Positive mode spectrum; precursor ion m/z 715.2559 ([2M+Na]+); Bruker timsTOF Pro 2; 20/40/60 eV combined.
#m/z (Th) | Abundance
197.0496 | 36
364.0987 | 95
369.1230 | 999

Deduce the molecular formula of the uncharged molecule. C18H19FN2O4
